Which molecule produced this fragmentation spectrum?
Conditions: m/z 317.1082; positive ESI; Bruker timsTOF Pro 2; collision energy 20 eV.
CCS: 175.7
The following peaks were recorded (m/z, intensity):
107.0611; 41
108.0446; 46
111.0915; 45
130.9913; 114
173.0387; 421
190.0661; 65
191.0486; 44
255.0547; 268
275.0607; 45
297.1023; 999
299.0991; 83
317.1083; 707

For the [M+H]+ case the neutral comes to 317.1082 - 1.0073 = 316.1009 Da.
The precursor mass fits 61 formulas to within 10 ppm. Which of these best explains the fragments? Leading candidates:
C20H13FN2O -0.8 ppm, 93%
C12H23ClFO4P +0.9 ppm, 94%
C12H17FN4O3S +1.2 ppm, 98%
C7H18ClFN8OS +3.9 ppm, 96%
Most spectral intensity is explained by C12H17FN4O3S; it sits at +1.2 ppm with RDBE 6.
What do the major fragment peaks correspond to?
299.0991 C12H16FN4O2S+, loss of water (H2O)
297.1023 C12H17N4O3S+, loss of hydrogen fluoride (FH)
275.0607 C9H12FN4O3S+, loss of propene (C3H6)
255.0547 C9H11N4O3S+, loss of C3H7F
130.9913 C3H3N2O2S+, loss of C9H15FN2O
111.0915 C6H11N2+, loss of C6H7FN2O3S
108.0446 C6H6NO+, loss of C6H12FN3O2S
Possible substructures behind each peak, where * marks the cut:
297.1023 *C(C)(C)c1cc(NS(=O)(=O)c2cnn(C(C)C)c2)no1
275.0607 *n1cc(S(=O)(=O)Nc2cc(C(C)(C)F)on2)cn1
255.0547 *c1cc(NS(=O)(=O)c2cnn(C(C)C)c2)no1
130.9913 *n1cc(S(*)(=O)=O)cn1
These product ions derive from CC(C)n1cc(S(=O)(=O)Nc2cc(C(C)(C)F)on2)cn1, molecular formula C12H17FN4O3S.
